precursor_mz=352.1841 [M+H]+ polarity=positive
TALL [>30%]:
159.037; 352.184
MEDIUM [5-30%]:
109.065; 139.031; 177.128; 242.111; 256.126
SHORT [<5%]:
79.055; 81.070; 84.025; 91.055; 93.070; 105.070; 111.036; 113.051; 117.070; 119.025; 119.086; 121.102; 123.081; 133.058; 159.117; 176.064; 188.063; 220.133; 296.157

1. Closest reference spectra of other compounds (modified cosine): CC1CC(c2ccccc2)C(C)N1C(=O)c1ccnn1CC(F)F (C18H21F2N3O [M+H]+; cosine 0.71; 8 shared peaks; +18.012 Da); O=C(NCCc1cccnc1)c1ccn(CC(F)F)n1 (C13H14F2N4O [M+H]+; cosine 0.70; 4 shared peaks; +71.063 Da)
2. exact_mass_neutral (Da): 351.1758
3. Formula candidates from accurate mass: C19H27FNO2P (+1.4 ppm), C16H28F2NO3P (-1.9 ppm), C18H23F2N3O2 (+2.8 ppm), C12H25F4N3O4 (-3.7 ppm), C17H25N3O5 (-7.4 ppm); 41 CHNOPSFCl formulas within 10 ppm
4. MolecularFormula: C18H23F2N3O2
5. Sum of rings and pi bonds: 8
6. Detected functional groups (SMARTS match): amide, furan, pyrazole
7. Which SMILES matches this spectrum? CCc1ccc(C2CCCCCN2C(=O)c2ccnn2CC(F)F)o1
8. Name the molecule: 1-[1-(2,2-difluoroethyl)-1H-pyrazole-5-carbonyl]-2-(5-ethylfuran-2-yl)azepane
9. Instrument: Bruker timsTOF Pro 2
10. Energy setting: stepped 20/40/60 eV
11. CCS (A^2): 178.4
